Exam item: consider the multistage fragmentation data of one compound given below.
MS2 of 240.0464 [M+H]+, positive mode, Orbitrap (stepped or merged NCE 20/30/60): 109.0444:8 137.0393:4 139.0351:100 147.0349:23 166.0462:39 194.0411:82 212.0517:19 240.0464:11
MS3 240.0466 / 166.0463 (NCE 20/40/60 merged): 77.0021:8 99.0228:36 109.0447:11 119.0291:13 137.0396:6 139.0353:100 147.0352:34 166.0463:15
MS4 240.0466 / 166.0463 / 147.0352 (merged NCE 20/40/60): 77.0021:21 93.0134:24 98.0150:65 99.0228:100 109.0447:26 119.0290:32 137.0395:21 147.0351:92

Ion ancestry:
C11H8F2NO3+, minus C2H2O3 gives C9H6F2N+
Predicted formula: C11H7F2NO3. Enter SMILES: O=C(O)Cc1coc(-c2ccc(F)c(F)c2)n1.
